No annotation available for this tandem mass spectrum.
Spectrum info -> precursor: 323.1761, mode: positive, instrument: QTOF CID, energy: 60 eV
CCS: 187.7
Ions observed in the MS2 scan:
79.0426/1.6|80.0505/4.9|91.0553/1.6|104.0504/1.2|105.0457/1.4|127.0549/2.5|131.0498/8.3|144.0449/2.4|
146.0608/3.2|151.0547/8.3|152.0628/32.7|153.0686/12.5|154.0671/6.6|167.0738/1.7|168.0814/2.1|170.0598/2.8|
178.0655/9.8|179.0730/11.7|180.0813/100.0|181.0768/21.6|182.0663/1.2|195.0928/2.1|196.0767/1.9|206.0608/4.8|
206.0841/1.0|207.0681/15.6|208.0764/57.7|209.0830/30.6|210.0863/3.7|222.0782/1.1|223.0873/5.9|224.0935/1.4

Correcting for [M+H]+, the parent compound comes out at 323.1761 - 1.0073 = 322.1688 Da.
10 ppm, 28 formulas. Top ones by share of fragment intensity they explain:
C11H24FN6O2P +1.8 ppm, 77%
C20H22N2O2 +2.2 ppm, 82%
C10H20F2N8O2 +3.4 ppm, 63%
C12H26N4O4S +4.2 ppm, 61%
C13H19FN8O +6.9 ppm, 47%
Since C20H22N2O2 explains more fragment intensity than any rival, it was chosen (+2.2 ppm, RDBE 11).
Going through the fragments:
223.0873 C14H11N2O+, loss of C6H12O
209.0830 C14H11NO+, loss of C6H12NO
208.0764 C14H10NO+, loss of C6H13NO
207.0681 C14H9NO+, loss of C6H14NO
180.0813 C13H10N+, loss of C7H13NO2
179.0730 C13H9N+, loss of C7H14NO2
178.0655 C13H8N+, loss of C7H15NO2
131.0498 C9H7O+, loss of C11H16N2O
80.0505 C5H6N+, loss of C15H17NO2
Proposed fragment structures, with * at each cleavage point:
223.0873 *NC(c1cccnc1)c1cc2ccccc2o1
209.0830 *C(c1cccnc1)c1cc2ccccc2o1
208.0764 *C(c1cccnc1)c1cc2ccccc2o1
207.0681 *C(c1cccnc1)c1cc2ccccc2o1
What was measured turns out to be c1cccc2cc(C(NC(=O)C(CC)CC)c3cccnc3)oc12, i.e. C20H22N2O2.
